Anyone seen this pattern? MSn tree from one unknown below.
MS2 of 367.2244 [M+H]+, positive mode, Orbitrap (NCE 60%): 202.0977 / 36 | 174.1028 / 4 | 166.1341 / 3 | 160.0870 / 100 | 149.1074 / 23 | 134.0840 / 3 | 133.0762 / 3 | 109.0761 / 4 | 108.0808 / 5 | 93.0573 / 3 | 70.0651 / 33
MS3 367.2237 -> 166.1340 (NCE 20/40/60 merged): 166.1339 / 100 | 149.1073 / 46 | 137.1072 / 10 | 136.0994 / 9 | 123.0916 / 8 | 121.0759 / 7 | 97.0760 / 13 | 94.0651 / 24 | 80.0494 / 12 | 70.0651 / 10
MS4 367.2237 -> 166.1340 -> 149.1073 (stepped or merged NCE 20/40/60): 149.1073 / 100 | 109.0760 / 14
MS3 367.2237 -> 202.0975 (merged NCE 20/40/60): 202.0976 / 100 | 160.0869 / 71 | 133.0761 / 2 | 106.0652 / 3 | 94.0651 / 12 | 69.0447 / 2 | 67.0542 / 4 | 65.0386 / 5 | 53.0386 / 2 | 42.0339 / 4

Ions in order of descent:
C20H27N6O+ -(C11H11N3O)-> C9H16N3+ -(H3N)-> C9H13N2+
C20H27N6O+ -(C9H15N3)-> C11H12N3O+
{"formula": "C20H26N6O", "smiles": "Cc1nc2ccnn2c(C)c1CCC(=O)N1CCCC1c1c(C)n[nH]c1C"}
